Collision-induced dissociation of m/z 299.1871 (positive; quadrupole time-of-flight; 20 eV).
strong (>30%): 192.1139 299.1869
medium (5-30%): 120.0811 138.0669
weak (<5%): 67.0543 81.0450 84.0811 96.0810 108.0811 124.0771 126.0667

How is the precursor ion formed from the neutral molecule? [M+H]+. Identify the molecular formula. C17H22N4O. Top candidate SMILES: CN(c1ccccc1)C1CCN(C(=O)Cn2cccn2)CC1.
